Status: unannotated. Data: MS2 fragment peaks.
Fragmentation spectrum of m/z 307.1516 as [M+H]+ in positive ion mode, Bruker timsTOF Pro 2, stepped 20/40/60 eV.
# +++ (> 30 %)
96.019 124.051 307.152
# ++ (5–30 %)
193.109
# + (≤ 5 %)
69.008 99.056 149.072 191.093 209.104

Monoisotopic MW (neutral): 306.1440
Precursor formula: C13H19N6O3+
Assign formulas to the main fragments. 193.109 C9H13N4O+, 124.051 C5H6N3O+, 96.019 C3H2N3O+
Label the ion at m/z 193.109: C9H13N4O+
What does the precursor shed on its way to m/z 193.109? C4H6N2O2
Determine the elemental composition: C13H18N6O3
Unsaturation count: 8
Functional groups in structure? amide; alcohol; pyrrolidine; pyrazole
Suggested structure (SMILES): CCn1ncc(C(=O)N2CC(O)C(Oc3cnn(C)c3)C2)n1
